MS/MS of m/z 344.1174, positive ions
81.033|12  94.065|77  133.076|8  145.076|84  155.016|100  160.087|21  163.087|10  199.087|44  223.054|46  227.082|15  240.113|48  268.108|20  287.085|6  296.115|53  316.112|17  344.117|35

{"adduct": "[M+H]+", "candidate_formulas": "C8H18F5N5O2S (0.0 ppm), C16H17N5O2S (-0.5 ppm), C11H21NO11 (-3.9 ppm); 33 CHNOPSFCl formulas within 5 ppm", "formula": "C16H17N5O2S", "fragments": "296.115 C15H14N5O2+; 155.016 C7H7O2S+; 94.065 C6H8N+; 81.033 C5H5O+", "smiles": "CSCc1ccc(C(=O)Nc2nnn(Cc3ccncc3)c2C)o1", "instrument": "Orbitrap ID-X", "collision_energy": "20% (normalized)"}
